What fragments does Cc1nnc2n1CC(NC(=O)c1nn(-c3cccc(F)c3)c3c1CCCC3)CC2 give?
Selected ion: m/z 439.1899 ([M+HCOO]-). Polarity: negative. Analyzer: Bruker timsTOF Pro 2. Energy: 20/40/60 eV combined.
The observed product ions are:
92.0524,4
110.0395,7
215.0980,91 C13H12FN2-
352.1847,3
355.1171,3
355.1288,2
393.1831,100 C21H22FN6O-
CCS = 279.7
